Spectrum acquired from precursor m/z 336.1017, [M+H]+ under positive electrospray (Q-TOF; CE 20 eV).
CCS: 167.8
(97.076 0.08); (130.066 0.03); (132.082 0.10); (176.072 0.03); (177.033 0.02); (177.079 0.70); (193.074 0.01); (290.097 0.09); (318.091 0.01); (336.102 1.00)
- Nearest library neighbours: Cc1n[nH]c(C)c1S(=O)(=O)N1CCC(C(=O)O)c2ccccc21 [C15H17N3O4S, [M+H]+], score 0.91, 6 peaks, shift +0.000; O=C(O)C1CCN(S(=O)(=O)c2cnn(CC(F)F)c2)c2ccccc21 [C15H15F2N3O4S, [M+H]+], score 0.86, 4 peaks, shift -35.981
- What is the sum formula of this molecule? C15H17N3O4S
- Label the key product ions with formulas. 290.097 C14H16N3O2S+; 177.079 C10H11NO2+; 176.072 C10H10NO2+; 132.082 C9H10N+; 97.076 C5H9N2+
- Total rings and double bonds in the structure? 9
- Functional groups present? carboxylic acid, aniline nitrogen, sulfonamide, benzene ring, imidazole
- Write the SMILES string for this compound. Cc1nc(S(=O)(=O)N2CCC(C(=O)O)c3ccccc32)cn1C
